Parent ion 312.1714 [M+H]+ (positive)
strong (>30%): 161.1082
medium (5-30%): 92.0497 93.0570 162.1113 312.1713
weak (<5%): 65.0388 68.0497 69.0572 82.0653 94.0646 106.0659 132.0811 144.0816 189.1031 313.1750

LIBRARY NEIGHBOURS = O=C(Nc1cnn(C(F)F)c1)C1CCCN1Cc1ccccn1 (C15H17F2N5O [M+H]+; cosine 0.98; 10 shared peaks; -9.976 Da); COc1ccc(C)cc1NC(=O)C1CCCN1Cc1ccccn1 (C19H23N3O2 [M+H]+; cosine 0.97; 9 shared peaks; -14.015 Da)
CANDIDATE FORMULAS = C13H24F3N3S (-0.6 ppm), C12H27Cl2N5 (-0.7 ppm), C18H21N3O2 (+2.4 ppm); 24 CHNOPSFCl formulas within 10 ppm
FORMULA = C18H21N3O2
SMILES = c1cccnc1CN1CCCC1C(=O)Nc1ccc(OC)cc1
NAME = N-(4-methoxyphenyl)-1-[(pyridin-2-yl)methyl]pyrrolidine-2-carboxamide
INSTRUMENT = Bruker timsTOF Pro 2
COLLISION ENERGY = 20/40/60 eV combined
CCS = 178.2
